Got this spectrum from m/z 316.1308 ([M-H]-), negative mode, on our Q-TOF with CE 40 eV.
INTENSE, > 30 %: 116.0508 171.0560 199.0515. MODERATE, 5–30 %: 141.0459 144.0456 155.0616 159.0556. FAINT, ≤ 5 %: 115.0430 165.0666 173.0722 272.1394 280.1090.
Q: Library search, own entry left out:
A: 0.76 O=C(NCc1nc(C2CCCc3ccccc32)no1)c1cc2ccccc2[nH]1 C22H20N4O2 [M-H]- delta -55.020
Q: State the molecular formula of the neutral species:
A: C16H19N3O4
Q: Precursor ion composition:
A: C16H18N3O4-
Q: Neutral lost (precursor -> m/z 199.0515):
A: C5H11NO2
Q: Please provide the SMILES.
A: CC(C)N(CC(=O)O)C(=O)CNC(=O)c1cc2ccccc2[nH]1
Q: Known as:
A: 2-{2-[(1H-indol-2-yl)formamido]-N-(propan-2-yl)acetamido}acetic acid
